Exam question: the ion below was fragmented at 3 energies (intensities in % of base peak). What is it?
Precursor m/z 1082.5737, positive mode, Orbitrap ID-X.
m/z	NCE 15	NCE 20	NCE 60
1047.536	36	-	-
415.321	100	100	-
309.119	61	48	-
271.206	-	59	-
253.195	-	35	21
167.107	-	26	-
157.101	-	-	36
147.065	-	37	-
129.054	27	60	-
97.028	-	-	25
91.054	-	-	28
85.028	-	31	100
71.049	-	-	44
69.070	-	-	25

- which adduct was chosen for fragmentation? [M+NH4]+
- Assigned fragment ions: 1047.536 C51H83O22+; 147.065 C6H11O4+; 129.054 C6H9O3+; 97.028 C5H5O2+; 85.028 C4H5O2+; 71.049 C4H7O+; 69.070 C5H9+
- Suggest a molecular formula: C51H84O23
- Which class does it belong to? Steroids and steroid derivatives / Steroidal glycosides
- State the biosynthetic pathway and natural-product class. Terpenoids > Steroids
- Report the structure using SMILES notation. CC(CCC1(O)OC2CC3C4CC=C5CC(OC6OC(CO)C(OC7OC(CO)C(O)C(O)C7O)C(O)C6OC6OC(C)C(O)C(O)C6O)CCC5(C)C4CCC3(C)C2C1C)COC1OC(CO)C(O)C(O)C1O
- Which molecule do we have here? Protodeltonin
- Has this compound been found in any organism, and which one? Balanites aegyptiaca, Trigonella foenum-graecum, Dioscorea sinoparviflora, among others
